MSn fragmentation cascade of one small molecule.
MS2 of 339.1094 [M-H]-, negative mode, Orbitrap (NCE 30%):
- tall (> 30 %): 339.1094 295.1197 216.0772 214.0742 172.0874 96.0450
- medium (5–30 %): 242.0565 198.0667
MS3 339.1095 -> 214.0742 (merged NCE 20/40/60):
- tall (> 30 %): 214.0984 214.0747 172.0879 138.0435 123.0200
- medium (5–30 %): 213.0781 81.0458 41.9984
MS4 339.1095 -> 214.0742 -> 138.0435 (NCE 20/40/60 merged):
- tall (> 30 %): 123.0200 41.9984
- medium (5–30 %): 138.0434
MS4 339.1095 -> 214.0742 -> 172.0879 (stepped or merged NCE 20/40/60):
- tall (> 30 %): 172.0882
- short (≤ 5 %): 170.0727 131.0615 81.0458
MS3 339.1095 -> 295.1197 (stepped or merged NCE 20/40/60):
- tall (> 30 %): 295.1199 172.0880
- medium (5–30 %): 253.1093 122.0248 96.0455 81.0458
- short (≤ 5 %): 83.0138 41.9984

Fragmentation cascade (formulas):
C17H15N4O4- -(C5H5N2O2)-> C12H10N2O2- -(C6H4)-> C6H6N2O2-
C17H15N4O4- -(CO2)-> C16H15N4O2-
{"formula": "C17H16N4O4", "smiles": "Cc1noc(C)c1C(=O)Nc1cccc(-n2ncc(C(=O)O)c2C)c1"}
